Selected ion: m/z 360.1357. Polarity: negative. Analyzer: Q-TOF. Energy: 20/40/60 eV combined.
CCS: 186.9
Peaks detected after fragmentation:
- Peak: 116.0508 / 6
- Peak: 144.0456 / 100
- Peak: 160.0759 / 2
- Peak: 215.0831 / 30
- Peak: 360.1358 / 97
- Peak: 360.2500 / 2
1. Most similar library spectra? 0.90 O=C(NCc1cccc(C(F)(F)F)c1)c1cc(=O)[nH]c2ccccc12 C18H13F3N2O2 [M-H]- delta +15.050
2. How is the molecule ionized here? [M-H]-
3. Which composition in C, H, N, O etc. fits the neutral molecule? C21H19N3O3
4. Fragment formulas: 215.0831 C12H11N2O2-; 144.0456 C9H6NO-; 116.0508 C8H6N-
5. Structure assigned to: N-[(3-cyclopropaneamidophenyl)methyl]-1-oxo-1,2-dihydroisoquinoline-3-carboxamide
6. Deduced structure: O=C(NCc1cccc(NC(=O)C2CC2)c1)c1cc2ccccc2c(=O)[nH]1
